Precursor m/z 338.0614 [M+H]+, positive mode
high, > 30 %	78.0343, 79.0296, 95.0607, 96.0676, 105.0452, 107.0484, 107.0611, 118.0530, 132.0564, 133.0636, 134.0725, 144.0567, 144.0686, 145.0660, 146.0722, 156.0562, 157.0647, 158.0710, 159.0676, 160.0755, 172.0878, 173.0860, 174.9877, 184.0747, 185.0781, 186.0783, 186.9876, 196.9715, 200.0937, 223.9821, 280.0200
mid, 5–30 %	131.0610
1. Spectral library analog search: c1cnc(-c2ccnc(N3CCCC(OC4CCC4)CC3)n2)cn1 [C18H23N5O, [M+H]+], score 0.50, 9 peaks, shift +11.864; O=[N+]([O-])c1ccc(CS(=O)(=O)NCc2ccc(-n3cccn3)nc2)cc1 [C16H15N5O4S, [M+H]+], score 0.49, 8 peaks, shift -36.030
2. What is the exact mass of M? 337.0538
3. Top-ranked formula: C13H16BrN5O
4. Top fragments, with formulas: 200.0937 C10H10N5+, 132.0564 C7H6N3+, 78.0343 C5H4N+
5. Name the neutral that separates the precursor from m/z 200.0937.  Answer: C3H7BrO
6. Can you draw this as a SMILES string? COC1CN(c2cc(-n3nc(C)c(Br)c3C)ncn2)C1
7. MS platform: Bruker timsTOF Pro 2
8. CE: 60 eV
9. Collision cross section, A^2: 172.6
